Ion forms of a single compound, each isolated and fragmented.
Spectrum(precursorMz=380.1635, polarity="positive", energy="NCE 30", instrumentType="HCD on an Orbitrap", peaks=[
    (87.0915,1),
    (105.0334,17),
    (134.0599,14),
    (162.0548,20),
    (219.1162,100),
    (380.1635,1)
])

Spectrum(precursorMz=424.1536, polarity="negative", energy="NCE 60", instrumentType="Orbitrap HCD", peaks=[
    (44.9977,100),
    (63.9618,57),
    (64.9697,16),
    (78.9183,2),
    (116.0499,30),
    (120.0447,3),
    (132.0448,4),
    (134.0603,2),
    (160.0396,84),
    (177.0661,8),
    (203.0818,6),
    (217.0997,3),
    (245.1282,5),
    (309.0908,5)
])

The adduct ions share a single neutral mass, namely 379.1562 from 380.1635 as [M+H]+; 379.1554 from 424.1536 as [M+HCOO]-.
1. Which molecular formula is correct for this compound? C18H25N3O4S
2. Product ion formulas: from the [M+H]+ precursor, 219.1162 C9H19N2O2S+, 162.0548 C9H8NO2+, 134.0599 C8H8NO+, 105.0334 C7H5O+
3. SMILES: O=C(NCC(=O)N1CCN(C2CCS(=O)(=O)CC2)CC1)c1ccccc1
